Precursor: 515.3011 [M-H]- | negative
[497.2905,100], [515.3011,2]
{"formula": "C30H44O7", "fragments": "497.2905 C30H41O6-", "np_class": "Terpenoids > Triterpenoids > Lanostane, Tirucallane and Euphane triterpenoids", "name": "Ganoderic acid B", "smiles": "CC(CC(=O)CC(C)C1CC(=O)C2(C)C3=C(C(=O)CC12C)C1(C)CCC(O)C(C)(C)C1CC3O)C(=O)O", "main_family": "Ganodermataceae", "instrument": "Orbitrap ID-X", "collision_energy": "15% (normalized)"}
